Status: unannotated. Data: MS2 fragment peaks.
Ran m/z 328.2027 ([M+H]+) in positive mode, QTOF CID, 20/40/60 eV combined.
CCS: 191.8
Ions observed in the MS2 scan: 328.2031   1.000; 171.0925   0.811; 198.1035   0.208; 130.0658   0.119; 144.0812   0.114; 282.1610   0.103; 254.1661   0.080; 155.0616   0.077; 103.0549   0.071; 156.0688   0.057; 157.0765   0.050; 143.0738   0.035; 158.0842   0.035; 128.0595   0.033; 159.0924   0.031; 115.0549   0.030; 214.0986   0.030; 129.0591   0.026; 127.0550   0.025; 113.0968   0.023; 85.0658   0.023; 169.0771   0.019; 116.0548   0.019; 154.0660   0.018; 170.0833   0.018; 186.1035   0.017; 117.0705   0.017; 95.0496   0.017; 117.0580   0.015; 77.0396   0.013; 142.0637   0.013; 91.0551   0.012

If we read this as [M+H]+, the neutral should be 328.2027 - 1.0073 = 327.1954 Da.
Entry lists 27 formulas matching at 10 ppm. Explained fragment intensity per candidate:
C10H27FN7O2P +1.9 ppm, 73%
C19H25N3O2 +2.3 ppm, 95%
C9H23F2N9O2 +3.5 ppm, 74%
With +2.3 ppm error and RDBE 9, C19H25N3O2 fits the fragments better than the alternatives.
Formulas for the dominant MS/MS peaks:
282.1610 C17H20N3O+, loss of ethanol (C2H6O)
254.1661 C16H20N3+, loss of C3H6O2
198.1035 C12H12N3+, loss of C7H14O2
171.0925 C11H11N2+, loss of C8H15NO2
144.0812 C10H10N+, loss of C9H16N2O2
The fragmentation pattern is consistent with CCOC1(C(=O)NCc2cccc(-c3cnn(C)c3)c2)CCCC1, formula C19H25N3O2.
